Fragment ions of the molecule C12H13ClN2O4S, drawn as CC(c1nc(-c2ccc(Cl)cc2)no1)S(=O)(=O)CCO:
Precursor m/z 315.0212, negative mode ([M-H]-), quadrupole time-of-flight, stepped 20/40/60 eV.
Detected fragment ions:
big peaks (above 30% of base peak)	193.0178 [C9H6ClN2O-]
mid-size peaks (5-30%)	315.0221 [C12H12ClN2O4S-] / 285.0115 [C11H10ClN2O3S-] / 219.0330 / 207.0335 [C10H8ClN2O-]
small peaks (below 5%)	221.0499 / 108.9958 [C2H5O3S-] / 63.9631 [O2S-]
